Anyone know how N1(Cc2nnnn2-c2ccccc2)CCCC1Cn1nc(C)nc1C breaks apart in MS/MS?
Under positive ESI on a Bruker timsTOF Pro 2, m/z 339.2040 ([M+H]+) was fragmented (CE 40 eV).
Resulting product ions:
big peaks (>30%): 96.0811 | mid-size peaks (5-30%): 84.0805, 131.0609, 193.1455 | small peaks (<5%): 77.0382, 94.0650, 214.1345
CCS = 175.8
